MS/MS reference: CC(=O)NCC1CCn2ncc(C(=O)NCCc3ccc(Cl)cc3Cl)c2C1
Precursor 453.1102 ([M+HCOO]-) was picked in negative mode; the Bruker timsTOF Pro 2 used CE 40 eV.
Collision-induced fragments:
158.9773 42 C7H5Cl2-
176.0831 52 C9H10N3O-
188.0829 15 C10H10N3O-
192.1161 18
193.1099 11 C9H13N4O-
206.1122 2
235.1197 100 C11H15N4O2-
247.1192 6 C12H15N4O2-
348.0662 12 C17H16Cl2N3O-
371.1246 11 C19H20ClN4O2-
Collision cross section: 202.4
